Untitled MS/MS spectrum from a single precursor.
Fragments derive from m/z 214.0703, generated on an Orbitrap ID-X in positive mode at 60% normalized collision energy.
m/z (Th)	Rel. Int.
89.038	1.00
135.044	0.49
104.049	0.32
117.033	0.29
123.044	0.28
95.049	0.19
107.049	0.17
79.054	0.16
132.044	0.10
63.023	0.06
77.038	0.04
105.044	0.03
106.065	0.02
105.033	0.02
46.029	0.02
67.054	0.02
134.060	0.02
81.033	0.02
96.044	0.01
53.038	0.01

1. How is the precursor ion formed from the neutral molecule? [M+H]+
2. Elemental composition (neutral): C9H11NO5
3. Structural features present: carboxylic acid, phenol, alcohol, primary amine, benzene ring
4. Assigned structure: NC(C(=O)O)C(O)c1ccc(O)c(O)c1
5. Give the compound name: droxidopa
